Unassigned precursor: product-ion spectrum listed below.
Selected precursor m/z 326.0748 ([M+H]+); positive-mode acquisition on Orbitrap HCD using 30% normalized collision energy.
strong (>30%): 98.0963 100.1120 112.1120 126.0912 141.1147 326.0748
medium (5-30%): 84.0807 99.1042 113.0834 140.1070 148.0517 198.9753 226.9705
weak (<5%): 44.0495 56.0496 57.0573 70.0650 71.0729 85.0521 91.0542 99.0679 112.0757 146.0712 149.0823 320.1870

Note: [M+H]+ assumed; M = 326.0748 - 1.0073 = 325.0675 Da.
Elemental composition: C15H20BrNO2, -0.7 ppm, RDBE 6.
Annotated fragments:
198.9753 C8H8BrO+, loss of C7H13NO
141.1147 C8H15NO+, loss of C7H6BrO
140.1070 C8H14NO+, loss of C7H7BrO
126.0912 C7H12NO+, loss of C8H9BrO
112.1120 C7H14N+, loss of C8H7BrO2
100.1120 C6H14N+, loss of C9H7BrO2
98.0963 C6H12N+, loss of C9H9BrO2
In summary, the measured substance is C1CC(C)CCN1C(=O)COc1ccc(Br)c(C)c1, of composition C15H20BrNO2.
